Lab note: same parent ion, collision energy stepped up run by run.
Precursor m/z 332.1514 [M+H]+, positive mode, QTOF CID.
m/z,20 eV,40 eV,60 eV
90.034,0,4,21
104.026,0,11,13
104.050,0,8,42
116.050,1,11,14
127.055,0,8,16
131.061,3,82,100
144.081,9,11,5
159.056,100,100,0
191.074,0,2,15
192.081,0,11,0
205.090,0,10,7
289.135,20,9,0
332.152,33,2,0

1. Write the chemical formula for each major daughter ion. 192.081 C14H10N+; 191.074 C14H9N+; 144.081 C10H10N+; 127.055 C10H7+; 116.050 C8H6N+; 104.050 C7H6N+; 90.034 C6H4N+
2. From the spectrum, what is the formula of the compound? C19H17N5O
3. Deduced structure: Cc1nnnn1-c1ccc(C(=O)N2CC3(CC3)c3ccccc32)cc1
